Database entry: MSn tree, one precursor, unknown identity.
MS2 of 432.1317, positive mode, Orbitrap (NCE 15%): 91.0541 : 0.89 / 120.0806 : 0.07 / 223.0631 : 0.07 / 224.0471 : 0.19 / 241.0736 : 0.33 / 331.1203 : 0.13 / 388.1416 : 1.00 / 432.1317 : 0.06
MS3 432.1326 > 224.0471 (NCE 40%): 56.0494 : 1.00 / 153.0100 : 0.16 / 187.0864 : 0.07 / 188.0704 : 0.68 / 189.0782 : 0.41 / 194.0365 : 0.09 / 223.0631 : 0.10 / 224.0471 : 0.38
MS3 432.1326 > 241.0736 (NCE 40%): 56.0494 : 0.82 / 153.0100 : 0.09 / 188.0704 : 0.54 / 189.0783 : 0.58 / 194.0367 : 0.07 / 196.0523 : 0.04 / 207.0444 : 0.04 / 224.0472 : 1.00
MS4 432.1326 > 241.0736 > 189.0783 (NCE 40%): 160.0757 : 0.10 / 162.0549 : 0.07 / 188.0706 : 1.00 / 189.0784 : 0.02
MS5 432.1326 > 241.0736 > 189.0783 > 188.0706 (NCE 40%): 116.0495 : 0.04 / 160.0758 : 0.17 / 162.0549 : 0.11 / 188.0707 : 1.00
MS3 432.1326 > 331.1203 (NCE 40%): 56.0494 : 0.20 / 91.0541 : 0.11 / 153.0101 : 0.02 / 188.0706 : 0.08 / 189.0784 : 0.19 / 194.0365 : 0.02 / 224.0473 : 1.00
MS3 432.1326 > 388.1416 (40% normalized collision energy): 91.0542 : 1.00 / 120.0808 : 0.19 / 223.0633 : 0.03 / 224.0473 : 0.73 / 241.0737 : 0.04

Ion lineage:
C21H23ClN3O5+ -(C10H12N2O3)-> C11H11ClNO2+
C21H23ClN3O5+ -(C10H9NO3)-> C11H14ClN2O2+
C21H23ClN3O5+ -(CO2)-> C20H23ClN3O3+
ADDUCT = [M+H]+
FORMULA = C21H22ClN3O5
SMILES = O=C(CNC(=O)OCc1ccccc1)NCCN1Cc2cc(Cl)ccc2OCC1=O
